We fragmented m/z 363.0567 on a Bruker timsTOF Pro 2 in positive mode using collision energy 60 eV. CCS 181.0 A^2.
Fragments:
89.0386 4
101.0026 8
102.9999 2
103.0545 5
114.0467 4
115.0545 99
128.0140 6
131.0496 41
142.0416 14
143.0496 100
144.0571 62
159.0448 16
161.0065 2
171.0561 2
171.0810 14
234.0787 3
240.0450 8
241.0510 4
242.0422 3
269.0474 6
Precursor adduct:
[M+H]+
Which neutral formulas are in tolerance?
C17H15ClN2O3S (+0.6 ppm), C17H12ClFN2O4 (+6.8 ppm), C10H18O12S (-6.8 ppm), C11H4F6N8 (+8.6 ppm); 159 CHNOPSFCl formulas within 10 ppm
Molecular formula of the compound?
C17H15ClN2O3S
Deduced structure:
CCOc1ccc2cc(S(=O)(=O)Nc3ccc(Cl)cn3)ccc2c1
